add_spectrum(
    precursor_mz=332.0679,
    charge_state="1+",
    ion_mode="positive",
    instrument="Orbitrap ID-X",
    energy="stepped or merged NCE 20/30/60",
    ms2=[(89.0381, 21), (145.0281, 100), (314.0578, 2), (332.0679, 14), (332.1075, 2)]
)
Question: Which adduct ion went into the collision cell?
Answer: [M+H]+
Question: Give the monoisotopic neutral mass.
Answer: 331.0611
Question: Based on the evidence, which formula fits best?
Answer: C17H14ClNO4
Question: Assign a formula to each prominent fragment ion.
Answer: 145.0281 C9H5O2+, 89.0381 C7H5+
Question: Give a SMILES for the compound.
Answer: c1ccc2oc(C(=O)Nc3cc(OC)c(Cl)cc3OC)cc2c1
